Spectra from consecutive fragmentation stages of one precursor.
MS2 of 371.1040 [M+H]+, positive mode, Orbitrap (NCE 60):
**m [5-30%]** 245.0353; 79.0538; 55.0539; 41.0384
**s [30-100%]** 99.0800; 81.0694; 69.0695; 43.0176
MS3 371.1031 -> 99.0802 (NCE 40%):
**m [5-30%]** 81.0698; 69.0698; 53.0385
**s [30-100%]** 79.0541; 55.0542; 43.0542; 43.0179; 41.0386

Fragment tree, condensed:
C17H18F3N2O2S+ -(C11H7F3N2OS)-> C6H11O+
Formula: C17H17F3N2O2S
Smiles: CC1(C(=O)Nc2nc(-c3cccc(C(F)(F)F)c3)cs2)CCOCC1
